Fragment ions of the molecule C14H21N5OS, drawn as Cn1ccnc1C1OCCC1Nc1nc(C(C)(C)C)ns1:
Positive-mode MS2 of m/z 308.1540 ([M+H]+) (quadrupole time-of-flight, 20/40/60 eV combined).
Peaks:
```text
mz 81.045; y 0.020
mz 83.061; y 0.135
mz 95.061; y 0.047
mz 107.061; y 0.033
mz 109.040; y 0.198
mz 109.076; y 0.033
mz 121.076; y 0.080
mz 123.056; y 0.054
mz 123.092; y 0.091
mz 133.076; y 0.058
mz 148.086; y 0.022
mz 151.087; y 1.000
mz 163.098; y 0.029
mz 173.083; y 0.022
mz 175.098; y 0.210
mz 180.059; y 0.022
mz 207.070; y 0.043
mz 278.144; y 0.022
mz 290.143; y 0.075
mz 308.155; y 0.621
```
